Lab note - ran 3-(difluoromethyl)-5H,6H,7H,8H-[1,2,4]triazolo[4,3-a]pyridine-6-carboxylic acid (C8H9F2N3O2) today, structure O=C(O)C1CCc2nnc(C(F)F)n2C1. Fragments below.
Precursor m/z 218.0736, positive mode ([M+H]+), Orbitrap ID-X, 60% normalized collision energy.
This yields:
[53.038, 40] = C4H5+
[66.046, 23]
[73.019, 25]
[80.049, 69]
[93.045, 32] = C5H5N2+
[95.049, 22]
[96.044, 46]
[97.045, 22]
[133.044, 27] = C4H5F2N3+
[152.062, 86] = C7H7FN3+
[170.072, 100] = C7H9FN3O+
[172.068, 57] = C7H8F2N3+
